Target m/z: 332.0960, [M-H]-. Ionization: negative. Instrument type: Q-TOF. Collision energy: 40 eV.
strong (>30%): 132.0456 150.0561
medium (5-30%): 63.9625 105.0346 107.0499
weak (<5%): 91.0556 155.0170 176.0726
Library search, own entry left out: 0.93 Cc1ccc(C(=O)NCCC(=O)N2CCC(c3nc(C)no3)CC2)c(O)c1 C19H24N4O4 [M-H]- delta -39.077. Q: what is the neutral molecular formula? C17H19NO4S. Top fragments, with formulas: 150.0561 C8H8NO2-, 132.0456 C8H6NO-, 107.0499 C7H7O-, 105.0346 C7H5O-, 63.9625 O2S-. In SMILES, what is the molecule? c1ccccc1CS(=O)(=O)CCNC(=O)c1cc(C)ccc1O.
